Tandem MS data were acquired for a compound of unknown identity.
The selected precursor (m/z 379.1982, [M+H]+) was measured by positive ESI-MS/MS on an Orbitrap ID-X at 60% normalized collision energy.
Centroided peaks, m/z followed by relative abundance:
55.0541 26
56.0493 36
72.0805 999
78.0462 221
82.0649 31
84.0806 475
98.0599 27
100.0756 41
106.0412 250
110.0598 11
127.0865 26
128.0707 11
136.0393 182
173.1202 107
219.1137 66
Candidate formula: C18H26N4O5. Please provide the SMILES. O(Cc1ccc([N+](=O)[O-])cc1)C(=O)NCCCCC(N)C(=O)N1CCCC1.
